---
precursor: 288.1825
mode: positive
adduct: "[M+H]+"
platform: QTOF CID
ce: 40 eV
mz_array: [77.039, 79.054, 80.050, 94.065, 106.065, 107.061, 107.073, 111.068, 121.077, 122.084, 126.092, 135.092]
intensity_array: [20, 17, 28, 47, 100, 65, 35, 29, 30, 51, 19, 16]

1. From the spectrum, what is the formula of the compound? C15H21N5O
2. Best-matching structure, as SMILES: COC1CN(Cc2ccncc2C)CC1c1cn(C)nn1
